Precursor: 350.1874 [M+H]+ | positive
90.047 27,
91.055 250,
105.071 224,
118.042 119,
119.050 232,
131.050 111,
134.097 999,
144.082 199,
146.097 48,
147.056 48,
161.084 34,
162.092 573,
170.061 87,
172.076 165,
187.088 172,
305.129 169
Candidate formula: C21H23N3O2
Can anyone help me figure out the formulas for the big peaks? 305.129 C19H17N2O2+, 187.088 C11H11N2O+, 172.076 C11H10NO+, 162.092 C10H12NO+, 144.082 C10H10N+, 134.097 C9H12N+, 119.050 C8H7O+, 91.055 C7H7+
Molecular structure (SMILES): CN(C)C(=O)c1ccc(CNC(=O)c2cccc(N3CC=CC3)c2)cc1
Instrument: Bruker timsTOF Pro 2
Which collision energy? 40 eV
CCS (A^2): 178.8
